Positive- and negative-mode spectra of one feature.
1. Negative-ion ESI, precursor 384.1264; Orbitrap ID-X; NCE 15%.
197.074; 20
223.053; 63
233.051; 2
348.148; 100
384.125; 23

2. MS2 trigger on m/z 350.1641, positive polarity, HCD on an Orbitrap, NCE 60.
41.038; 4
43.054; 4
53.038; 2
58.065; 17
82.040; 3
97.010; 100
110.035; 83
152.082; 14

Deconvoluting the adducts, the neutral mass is 349.1570 from 384.1264 as [M+Cl]-; 349.1568 from 350.1641 as [M+H]+.
1. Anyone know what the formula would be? C16H23N5O2S
2. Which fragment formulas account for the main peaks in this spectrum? from the [M+H]+ precursor, 152.082 C7H10N3O+, 110.035 C4H4N3O+, 97.010 C5H5S+, 58.065 C3H8N+, 43.054 C3H7+
3. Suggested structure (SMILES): CCCn1nccc1NC(=O)NC(CC)C(=O)NCc1cccs1
